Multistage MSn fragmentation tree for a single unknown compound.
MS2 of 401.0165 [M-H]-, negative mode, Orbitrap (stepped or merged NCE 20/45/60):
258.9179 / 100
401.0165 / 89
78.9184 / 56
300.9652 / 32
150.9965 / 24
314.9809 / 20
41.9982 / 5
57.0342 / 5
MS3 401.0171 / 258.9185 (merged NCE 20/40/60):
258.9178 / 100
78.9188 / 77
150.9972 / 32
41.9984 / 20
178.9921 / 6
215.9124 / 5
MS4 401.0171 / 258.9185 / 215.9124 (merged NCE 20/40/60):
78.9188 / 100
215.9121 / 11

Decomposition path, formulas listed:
C15H18BrN2O4S-, minus C8H14O2 gives C7H4BrN2O2S-, minus CHNO gives C6H3BrNOS-
Chemical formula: C15H19BrN2O4S
Q: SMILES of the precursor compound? Cc1c(Br)sc2[nH]c(=O)n(C(C)(C)C(=O)OC(C)(C)C)c(=O)c12
